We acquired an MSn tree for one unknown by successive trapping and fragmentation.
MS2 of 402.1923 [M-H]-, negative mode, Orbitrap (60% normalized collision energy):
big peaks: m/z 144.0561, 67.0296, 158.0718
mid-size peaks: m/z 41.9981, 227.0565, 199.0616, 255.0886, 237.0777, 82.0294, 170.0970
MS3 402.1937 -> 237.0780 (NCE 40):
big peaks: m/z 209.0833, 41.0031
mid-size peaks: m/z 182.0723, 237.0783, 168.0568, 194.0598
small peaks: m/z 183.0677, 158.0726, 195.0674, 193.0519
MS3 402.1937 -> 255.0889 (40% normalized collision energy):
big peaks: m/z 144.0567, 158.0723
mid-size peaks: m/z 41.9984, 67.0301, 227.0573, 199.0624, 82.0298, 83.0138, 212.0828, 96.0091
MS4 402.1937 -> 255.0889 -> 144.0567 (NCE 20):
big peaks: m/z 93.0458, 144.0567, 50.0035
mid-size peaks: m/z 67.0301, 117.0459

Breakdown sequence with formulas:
C23H24N5O2- -(C10H15NO)-> C13H9N4O-
C23H24N5O2- -(C10H13N)-> C13H11N4O2- -(C5H5NO2)-> C8H6N3-
Proposed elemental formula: C23H25N5O2
Canonical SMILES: Cc1cc(C)c(N2CC(C(=O)NCc3ccnc(-n4ccnc4)c3)CC2=O)c(C)c1
